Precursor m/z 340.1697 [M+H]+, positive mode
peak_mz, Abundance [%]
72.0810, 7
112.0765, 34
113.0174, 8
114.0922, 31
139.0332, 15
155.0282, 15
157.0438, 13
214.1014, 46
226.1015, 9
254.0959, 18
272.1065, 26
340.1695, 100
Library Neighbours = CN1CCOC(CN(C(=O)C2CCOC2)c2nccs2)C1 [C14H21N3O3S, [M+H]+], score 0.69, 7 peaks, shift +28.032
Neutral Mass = 339.1617
Formula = C16H25N3O3S
Fragments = 214.1014 C9H16N3OS+, 114.0922 C6H12NO+, 112.0765 C6H10NO+
Smiles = CN1CCOC(CN(C(=O)COC2CCCC2)c2nccs2)C1
Instrument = Bruker timsTOF Pro 2
Collision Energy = 20/40/60 eV combined
Ccs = 176.1
